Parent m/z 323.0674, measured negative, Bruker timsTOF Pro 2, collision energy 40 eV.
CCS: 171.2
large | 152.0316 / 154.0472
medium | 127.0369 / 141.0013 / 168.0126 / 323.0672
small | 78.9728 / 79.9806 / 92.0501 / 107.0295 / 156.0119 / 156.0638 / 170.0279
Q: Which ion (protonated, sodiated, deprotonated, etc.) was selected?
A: [M-H]-
Q: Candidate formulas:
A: C9H14ClFN6O4 (-0.7 ppm), C15H14F2N2O2S (+0.8 ppm), C11H18Cl2N4O3 (-2.8 ppm), C11H17ClN2O7 (+6.9 ppm), C8H19F2N2O5PS (+8.1 ppm); 89 CHNOPSFCl formulas within 10 ppm
Q: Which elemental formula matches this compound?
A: C15H14F2N2O2S
Q: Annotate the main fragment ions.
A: 168.0126 C7H6NO2S-, 154.0472 C8H6F2N-, 152.0316 C8H4F2N-, 141.0013 C6H5O2S-, 127.0369 C7H5F2-, 79.9806 H2NO2S-
Q: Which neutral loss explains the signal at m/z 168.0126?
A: C8H7F2N
Q: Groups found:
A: aniline nitrogen; sulfonamide; benzene ring; aryl fluoride
Q: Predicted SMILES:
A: NS(=O)(=O)c1ccccc1CN1CCc2c(F)cc(F)cc21
